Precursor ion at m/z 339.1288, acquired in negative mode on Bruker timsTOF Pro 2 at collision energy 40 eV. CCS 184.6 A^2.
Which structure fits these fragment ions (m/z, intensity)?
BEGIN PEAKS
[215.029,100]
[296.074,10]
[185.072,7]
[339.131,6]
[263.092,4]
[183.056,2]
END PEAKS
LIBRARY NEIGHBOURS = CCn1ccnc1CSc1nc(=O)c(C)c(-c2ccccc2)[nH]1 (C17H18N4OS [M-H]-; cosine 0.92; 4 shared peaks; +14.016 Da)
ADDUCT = [M-H]-
FORMULA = C18H20N4OS
SMILES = Cc1c(-c2ccccc2)[nH]c(SCc2nccn2C(C)C)nc1=O
